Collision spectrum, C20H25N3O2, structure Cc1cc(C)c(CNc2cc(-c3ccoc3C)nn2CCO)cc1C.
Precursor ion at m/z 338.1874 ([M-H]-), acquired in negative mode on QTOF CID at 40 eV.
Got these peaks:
# intense, > 30 %
161.062 / 176.082 / 188.083
# moderate, 5–30 %
147.056
# faint, ≤ 5 %
119.061 / 120.045 / 122.061 / 133.077 / 134.071 / 146.035 / 146.048 / 174.067 / 200.082 / 264.150 / 292.149
Ion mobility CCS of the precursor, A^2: 193.6
